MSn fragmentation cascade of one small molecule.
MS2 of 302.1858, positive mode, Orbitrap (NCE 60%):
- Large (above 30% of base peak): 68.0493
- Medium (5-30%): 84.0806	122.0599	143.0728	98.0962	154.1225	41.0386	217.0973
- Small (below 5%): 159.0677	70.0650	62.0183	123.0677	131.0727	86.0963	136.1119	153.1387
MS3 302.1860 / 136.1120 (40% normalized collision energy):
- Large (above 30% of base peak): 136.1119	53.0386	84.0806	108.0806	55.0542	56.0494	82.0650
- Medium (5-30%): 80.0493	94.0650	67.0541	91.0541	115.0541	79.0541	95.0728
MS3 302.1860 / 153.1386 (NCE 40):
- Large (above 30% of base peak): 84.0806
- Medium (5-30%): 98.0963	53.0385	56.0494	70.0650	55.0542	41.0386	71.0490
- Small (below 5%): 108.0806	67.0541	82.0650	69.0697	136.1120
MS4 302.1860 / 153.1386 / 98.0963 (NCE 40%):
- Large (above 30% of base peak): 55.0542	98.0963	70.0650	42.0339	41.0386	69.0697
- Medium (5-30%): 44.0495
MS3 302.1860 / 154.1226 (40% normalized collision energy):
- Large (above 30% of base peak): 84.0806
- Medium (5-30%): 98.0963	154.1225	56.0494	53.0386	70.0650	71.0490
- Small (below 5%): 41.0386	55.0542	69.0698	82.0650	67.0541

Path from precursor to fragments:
C17H24N3O2+, minus C8H10N2O2 gives C9H14N+
C17H24N3O2+, minus C8H7NO2 gives C9H17N2+, minus C3H5N gives C6H12N+
What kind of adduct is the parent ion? [M+H]+. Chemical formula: C17H23N3O2. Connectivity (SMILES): COc1ccc(NC(=O)NCC#CCN2CCCCC2)cc1.
